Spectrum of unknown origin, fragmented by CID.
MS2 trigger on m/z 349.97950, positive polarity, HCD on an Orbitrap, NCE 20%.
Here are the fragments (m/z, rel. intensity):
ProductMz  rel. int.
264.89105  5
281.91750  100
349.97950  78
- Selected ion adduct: [M+H]+
- Give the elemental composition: C12H13ClINO
- Connectivity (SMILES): O=C(NC1CCCC1)c1cc(I)ccc1Cl
- State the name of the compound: 2-chloro-N-cyclopentyl-5-iodobenzamide
